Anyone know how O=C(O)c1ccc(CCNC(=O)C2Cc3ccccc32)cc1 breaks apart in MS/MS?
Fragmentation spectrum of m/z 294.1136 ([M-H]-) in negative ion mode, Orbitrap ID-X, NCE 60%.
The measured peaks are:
<peak_mz>41.9981 91.0549 116.0502 118.0658 119.0498 130.0419 131.0372 131.0497 144.0450 145.0530 146.0607 219.0808</peak_mz>
<height>100 3 9 7 3 7 10 5 21 5 22 2</height>
<ion>"CNO-" "C7H7-" "C8H6N-" "C8H8N-" "C8H7O-" "C9H6O-" "C8H5NO-" "C9H7O-" "C9H6NO-" "C9H7NO-" "C9H8NO-" "C16H11O-"</ion>
